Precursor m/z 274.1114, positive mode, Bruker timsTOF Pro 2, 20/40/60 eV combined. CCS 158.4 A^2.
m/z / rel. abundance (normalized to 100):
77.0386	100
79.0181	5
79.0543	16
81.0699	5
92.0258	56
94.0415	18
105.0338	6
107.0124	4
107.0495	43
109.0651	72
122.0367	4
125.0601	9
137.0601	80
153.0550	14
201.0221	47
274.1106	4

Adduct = [M+H]+
Formula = C12H19NO4S
Groups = methoxy; sulfonamide; benzene ring
Name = 2,5-dimethoxy-N-(2-methylpropyl)benzene-1-sulfonamide
Smiles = COc1ccc(OC)c(S(=O)(=O)NCC(C)C)c1
